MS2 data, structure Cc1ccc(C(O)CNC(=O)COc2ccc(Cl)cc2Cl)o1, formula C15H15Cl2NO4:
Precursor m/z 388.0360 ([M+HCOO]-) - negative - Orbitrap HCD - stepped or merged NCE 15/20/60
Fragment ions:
strong (>30%): 75.0083 160.9560
medium (5-30%): 44.9977 342.0299
weak (<5%): 124.9793
